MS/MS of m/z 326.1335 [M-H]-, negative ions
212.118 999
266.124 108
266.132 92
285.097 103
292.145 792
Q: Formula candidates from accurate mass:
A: C18H21N3OS (+0.7 ppm), C16H26NO2PS (-4.3 ppm), C8H22FN9S2 (-4.8 ppm), C15H25N3OS2 (-9.6 ppm); 41 CHNOPSFCl formulas within 10 ppm
Q: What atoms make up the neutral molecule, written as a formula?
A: C18H21N3OS
Q: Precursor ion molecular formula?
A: C18H20N3OS-
Q: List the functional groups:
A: amide, thioether, benzene ring, pyrazole
Q: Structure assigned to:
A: N-[3-(cyclopropylmethyl)-1-phenyl-1H-pyrazol-5-yl]thiolane-2-carboxamide
Q: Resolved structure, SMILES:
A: C1CCC(C(=O)Nc2cc(CC3CC3)nn2-c2ccccc2)S1
Q: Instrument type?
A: Bruker timsTOF Pro 2
Q: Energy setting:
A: 40 eV
Q: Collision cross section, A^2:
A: 186.2
